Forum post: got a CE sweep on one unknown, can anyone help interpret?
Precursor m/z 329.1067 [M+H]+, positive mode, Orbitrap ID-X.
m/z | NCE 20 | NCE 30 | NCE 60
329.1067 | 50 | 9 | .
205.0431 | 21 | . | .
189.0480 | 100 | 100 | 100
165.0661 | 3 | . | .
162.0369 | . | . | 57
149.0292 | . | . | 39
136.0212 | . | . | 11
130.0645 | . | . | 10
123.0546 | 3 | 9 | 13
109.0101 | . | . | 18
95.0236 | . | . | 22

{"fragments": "205.0431 C10H9N2OS+; 189.0480 C10H9N2S+; 162.0369 C9H8NS+; 136.0212 C7H6NS+; 123.0546 C6H7N2O+; 95.0236 C4H3N2O+", "formula": "C16H16N4O2S", "smiles": "O=C(OC1CN(c2nc3ccccc3s2)C1)c1ccnn1CC"}
